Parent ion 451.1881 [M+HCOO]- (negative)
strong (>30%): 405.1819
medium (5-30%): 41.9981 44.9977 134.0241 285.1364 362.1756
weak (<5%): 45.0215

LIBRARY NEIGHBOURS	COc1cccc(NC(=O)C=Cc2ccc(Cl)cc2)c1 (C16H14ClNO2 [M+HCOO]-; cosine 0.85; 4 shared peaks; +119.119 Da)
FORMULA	C24H26N2O4
FRAGMENTS	405.1819 C24H25N2O4-; 134.0241 C7H4NO2-; 41.9981 CNO-
NEUTRAL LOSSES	CH2O2 (formic acid from the adduct) to 405.1819
DIAGNOSTIC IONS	41.9981 = cyanate
SMILES	NC(=O)c1cccc(Oc2ccc(NC(=O)C34CC5CC(CC(O)(C5)C3)C4)cc2)c1
INSTRUMENT	Orbitrap ID-X
COLLISION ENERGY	stepped or merged NCE 15/20/60
